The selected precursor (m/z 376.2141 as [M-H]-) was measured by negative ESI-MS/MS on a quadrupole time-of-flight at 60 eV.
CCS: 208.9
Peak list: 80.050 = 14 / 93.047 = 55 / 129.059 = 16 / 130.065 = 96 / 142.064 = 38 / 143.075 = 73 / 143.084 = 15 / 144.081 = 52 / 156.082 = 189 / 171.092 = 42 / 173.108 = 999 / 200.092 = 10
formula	C22H27N5O
smiles	Cc1cccc2[nH]cc(CCNC(=O)NC3CCN(c4ccccn4)CC3)c12
name	3-[2-(4-methyl-1H-indol-3-yl)ethyl]-1-[1-(pyridin-2-yl)piperidin-4-yl]urea
